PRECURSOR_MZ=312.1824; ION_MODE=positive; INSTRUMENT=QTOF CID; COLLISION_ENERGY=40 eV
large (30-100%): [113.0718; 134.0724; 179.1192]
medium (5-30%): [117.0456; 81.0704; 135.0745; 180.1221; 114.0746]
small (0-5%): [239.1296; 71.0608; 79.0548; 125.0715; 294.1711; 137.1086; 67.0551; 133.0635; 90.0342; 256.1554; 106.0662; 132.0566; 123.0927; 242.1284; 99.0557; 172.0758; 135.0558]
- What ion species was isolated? [M+H]+
- What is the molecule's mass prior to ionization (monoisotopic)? 311.1746
- Ion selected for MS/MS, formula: C17H22N5O+
- Base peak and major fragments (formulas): 239.1296 C14H15N4+; 179.1192 C10H15N2O+; 134.0724 C7H8N3+; 117.0456 C7H5N2+; 113.0718 C5H9N2O+; 81.0704 C6H9+; 79.0548 C6H7+; 71.0608 C3H7N2+
- Annotation, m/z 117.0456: C7H5N2+
- Which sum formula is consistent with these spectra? C17H21N5O
- Annotated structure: CCc1nnc(CC2CCC(Nc3ccc(C#N)c(C)n3)C2)o1
